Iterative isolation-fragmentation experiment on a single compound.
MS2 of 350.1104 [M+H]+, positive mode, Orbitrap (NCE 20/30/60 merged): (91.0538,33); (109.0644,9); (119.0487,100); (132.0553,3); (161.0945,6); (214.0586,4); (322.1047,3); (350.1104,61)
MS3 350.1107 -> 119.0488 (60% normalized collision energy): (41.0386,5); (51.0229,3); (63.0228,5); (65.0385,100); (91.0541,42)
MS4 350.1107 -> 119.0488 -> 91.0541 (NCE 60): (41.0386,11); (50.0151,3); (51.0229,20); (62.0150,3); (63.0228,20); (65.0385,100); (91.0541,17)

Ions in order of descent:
C17H15F3N3O2+ -(C9H8F3N3O)-> C8H7O+ -(CO)-> C7H7+
{"formula": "C17H14F3N3O2", "smiles": "Cc1cccc(C(=O)N2N=C(c3ccncc3)CC2(O)C(F)(F)F)c1"}
